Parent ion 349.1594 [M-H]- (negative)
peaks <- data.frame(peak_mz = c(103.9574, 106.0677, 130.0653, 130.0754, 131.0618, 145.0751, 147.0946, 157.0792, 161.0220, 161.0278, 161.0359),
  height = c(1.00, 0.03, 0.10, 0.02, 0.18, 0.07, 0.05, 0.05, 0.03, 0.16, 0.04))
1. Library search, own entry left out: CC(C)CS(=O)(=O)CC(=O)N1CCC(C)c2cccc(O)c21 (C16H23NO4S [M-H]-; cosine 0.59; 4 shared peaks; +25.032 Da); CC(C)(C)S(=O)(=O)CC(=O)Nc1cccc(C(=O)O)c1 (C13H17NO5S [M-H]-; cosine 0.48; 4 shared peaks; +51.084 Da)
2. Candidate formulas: C18H26N2O3S (+0.8 ppm), C11H26N8OS2 (-1.2 ppm), C15H24F6O2 (-3.9 ppm); 52 CHNOPSFCl formulas within 10 ppm
3. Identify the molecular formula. C18H26N2O3S
4. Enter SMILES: Cc1cccc2c1N(C1CC1)CCN2C(=O)CS(=O)(=O)CC(C)C
5. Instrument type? Bruker timsTOF Pro 2
6. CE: 60 eV
7. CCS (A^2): 186.3
